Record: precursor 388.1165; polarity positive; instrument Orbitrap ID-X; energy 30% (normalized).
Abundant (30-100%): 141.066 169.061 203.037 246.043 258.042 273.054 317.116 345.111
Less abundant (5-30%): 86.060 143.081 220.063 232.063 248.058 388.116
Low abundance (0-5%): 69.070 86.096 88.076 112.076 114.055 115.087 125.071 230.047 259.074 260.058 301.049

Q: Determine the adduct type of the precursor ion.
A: [M+H]+
Q: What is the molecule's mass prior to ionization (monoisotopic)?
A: 387.1098
Q: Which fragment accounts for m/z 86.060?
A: C4H8NO+
Q: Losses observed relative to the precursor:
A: C4H9NO (morpholine) to 301.049
Q: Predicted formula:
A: C18H18ClN5O3
Q: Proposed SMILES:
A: Cc1cc2nn(CC(=O)N3CCOCC3)c(=O)n2c(-c2cccc(Cl)c2)n1
Q: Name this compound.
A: 5-(3-CHLOROPHENYL)-7-METHYL-2-[2-(MORPHOLIN-4-YL)-2-OXOETHYL]-2H,3H-[1,2,4]TRIAZOLO[4,3-C]PYRIMIDIN-3-ONE
